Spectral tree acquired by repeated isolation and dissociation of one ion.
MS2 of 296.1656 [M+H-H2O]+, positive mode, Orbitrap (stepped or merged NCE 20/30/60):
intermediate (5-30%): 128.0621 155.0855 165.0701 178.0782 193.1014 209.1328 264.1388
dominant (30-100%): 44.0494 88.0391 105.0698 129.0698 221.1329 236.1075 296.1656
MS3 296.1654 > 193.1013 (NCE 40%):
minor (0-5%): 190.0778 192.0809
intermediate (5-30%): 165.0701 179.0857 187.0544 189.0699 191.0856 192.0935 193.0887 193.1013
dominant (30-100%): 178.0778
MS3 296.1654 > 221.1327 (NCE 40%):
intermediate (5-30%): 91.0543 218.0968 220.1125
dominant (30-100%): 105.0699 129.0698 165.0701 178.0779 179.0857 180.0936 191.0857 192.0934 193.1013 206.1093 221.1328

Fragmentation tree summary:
C19H22NO2+ -(C4H9NO2)-> C15H13+
C19H22NO2+ -(C2H5NO2)-> C17H17+
Formula: C19H23NO3
Class: Organoheterocyclic compounds > Indoles and derivatives
Smiles: COC(=O)N1CCC2C1CCCC2(O)C#Cc1cccc(C)c1
Name: Mavoglurant
